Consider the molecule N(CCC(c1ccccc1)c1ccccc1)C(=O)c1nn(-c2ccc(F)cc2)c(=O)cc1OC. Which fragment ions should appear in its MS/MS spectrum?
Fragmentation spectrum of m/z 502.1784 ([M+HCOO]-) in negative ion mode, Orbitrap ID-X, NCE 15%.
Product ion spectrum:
above 30% of base peak: m/z 219.056
5-30%: m/z 456.172, 44.998
below 5%: m/z 442.157
